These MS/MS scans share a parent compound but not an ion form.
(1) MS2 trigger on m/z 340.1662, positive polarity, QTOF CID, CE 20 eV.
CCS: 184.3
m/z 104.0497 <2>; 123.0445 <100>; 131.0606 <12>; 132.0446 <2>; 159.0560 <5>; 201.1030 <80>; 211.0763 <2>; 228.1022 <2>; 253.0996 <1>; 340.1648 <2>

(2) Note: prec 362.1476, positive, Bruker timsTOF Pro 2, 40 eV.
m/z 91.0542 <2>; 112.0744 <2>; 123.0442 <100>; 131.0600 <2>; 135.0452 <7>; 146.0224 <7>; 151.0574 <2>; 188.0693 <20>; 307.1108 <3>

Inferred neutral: 339.1589 from 340.1662 as [M+H]+; 339.1584 from 362.1476 as [M+Na]+
Identify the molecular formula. C19H21N3O3
Peak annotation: from the [M+H]+ precursor, 201.1030 C12H13N2O+, 159.0560 C9H7N2O+, 131.0606 C8H7N2+, 123.0445 C7H7O2+
Please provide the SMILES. CCCc1nc(C(NC(=O)c2cc(C)oc2C)c2ccccc2)no1
